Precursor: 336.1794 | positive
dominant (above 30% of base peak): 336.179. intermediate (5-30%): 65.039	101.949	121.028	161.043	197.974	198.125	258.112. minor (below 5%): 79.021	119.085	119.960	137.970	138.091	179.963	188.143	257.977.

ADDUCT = [M+Na]+
FORMULA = C17H23N5O
PRECURSOR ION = C17H23N5NaO+
FRAGMENTS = 198.125 C12H17NNa+; 161.043 C5H6N4NaO+
RDBE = 9
SMILES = C1CC(c2ccc(C)cc2C)CN1C(=O)Nc1nc(C)n(C)n1
INSTRUMENT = Orbitrap ID-X, MSn scans merged into one pseudo-MS2
COLLISION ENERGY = NCE 20/40/45/60 merged
